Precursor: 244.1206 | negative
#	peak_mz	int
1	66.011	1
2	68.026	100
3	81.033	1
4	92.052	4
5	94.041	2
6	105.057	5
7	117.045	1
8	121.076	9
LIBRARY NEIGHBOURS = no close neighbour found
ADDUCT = [M-H]-
NEUTRAL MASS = 245.1277
FORMULA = C12H15N5O
SMILES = CC(C(=O)Nc1cccc(CN)c1)n1cncn1
INSTRUMENT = Bruker timsTOF Pro 2
COLLISION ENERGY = 60 eV
CCS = 159.6
